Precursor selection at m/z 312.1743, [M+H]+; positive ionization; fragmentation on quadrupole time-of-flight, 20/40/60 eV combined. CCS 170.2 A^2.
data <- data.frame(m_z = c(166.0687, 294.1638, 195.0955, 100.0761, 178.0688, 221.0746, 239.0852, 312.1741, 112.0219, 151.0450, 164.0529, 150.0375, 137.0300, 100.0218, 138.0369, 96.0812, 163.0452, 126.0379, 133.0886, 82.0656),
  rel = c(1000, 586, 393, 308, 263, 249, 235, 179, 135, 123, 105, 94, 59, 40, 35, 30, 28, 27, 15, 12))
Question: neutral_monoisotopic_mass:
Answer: 311.1667
Question: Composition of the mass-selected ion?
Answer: C15H26N3O2S+
Question: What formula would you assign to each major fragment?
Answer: 294.1638 C15H24N3OS+, 239.0852 C11H15N2O2S+, 221.0746 C11H13N2OS+, 195.0955 C10H15N2S+, 178.0688 C10H12NS+, 166.0687 C9H12NS+, 112.0219 C5H6NS+, 100.0761 C5H10NO+
Question: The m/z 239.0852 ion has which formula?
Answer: C11H15N2O2S+
Question: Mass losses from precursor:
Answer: H2O (water) to 294.1638
Question: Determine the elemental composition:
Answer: C15H25N3O2S
Question: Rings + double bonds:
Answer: 5
Question: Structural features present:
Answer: alcohol; urea; piperidine; thiazole
Question: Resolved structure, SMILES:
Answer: Cc1csc(CC2(O)CCN(C(=O)N(C)C(C)C)CC2)n1
